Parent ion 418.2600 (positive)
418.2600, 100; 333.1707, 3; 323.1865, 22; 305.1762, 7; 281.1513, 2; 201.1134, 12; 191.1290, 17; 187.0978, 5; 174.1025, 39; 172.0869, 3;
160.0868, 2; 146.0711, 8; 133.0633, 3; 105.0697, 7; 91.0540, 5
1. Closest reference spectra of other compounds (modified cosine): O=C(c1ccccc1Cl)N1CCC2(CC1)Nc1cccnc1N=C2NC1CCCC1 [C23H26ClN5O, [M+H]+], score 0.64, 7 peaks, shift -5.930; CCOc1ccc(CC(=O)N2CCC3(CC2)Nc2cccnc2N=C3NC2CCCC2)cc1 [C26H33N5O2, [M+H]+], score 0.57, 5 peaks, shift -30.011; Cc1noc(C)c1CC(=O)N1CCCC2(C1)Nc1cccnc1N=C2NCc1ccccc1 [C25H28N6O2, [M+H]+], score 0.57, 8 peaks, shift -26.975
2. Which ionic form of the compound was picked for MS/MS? [M+H]+
3. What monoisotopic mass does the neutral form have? 417.2529
4. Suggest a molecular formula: C25H31N5O
5. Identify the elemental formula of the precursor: C25H32N5O+
6. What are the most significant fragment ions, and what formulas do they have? 323.1865 C19H23N4O+; 191.1290 C10H15N4+; 174.1025 C10H12N3+
7. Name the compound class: Organoheterocyclic compounds > Piperidines
8. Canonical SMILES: O=C(CCc1ccccc1)N1CCCC2(C1)Nc1cccnc1N=C2NC1CCCC1
9. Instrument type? Orbitrap ID-X
10. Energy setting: NCE 20/45/60 merged
